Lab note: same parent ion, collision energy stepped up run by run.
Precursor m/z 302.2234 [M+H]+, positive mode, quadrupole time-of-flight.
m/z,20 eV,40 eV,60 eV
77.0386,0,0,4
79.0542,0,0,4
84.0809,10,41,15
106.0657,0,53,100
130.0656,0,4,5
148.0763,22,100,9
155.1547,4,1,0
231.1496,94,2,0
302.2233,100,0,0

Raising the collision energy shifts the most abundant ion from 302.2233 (C18H28N3O+) to 106.0657 (C7H8N+).
1. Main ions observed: 231.1496 C14H19N2O+, 148.0763 C9H10NO+, 106.0657 C7H8N+, 84.0809 C5H10N+
2. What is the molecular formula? C18H27N3O
3. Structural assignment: CC(=O)Nc1ccccc1CN1CCCC1CN1CCCC1
4. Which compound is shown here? N-[2-({2-[(pyrrolidin-1-yl)methyl]pyrrolidin-1-yl}methyl)phenyl]acetamide
